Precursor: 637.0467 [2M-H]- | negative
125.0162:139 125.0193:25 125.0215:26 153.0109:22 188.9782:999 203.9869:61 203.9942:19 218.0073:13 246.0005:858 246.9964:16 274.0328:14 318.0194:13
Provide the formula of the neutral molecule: C12H14ClNO5S. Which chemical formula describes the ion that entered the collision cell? C24H27Cl2N2O10S2-. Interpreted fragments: 246.0005 C9H9ClNO3S-, 188.9782 C7H6ClO2S-, 125.0162 C7H6Cl-. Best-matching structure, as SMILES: Cc1c(Cl)cc(S(=O)(=O)N2CCC2CO)cc1C(=O)O. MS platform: Bruker timsTOF Pro 2. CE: 60 eV. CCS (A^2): 225.0.
